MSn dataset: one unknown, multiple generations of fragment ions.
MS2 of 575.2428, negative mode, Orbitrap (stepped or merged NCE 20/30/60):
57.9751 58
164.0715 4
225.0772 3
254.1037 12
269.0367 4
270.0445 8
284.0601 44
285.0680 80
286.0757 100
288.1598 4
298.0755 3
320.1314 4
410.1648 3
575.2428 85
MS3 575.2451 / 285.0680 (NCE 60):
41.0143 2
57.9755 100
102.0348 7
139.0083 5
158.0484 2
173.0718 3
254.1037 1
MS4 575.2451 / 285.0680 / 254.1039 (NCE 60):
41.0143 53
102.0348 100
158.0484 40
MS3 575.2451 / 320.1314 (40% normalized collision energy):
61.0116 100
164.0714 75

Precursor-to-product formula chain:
C30H35N6O4S-, minus C13H13N5O gives C17H22NO3S-
Adduct: [M-H]-
Formula: C30H36N6O4S
Smiles: CCOC(=O)c1cccc(NC(=O)CCCCCCCSc2nnc(Cc3nn(C)c(=O)c4ccccc34)n2C)c1
Name: IL-15-IN-1
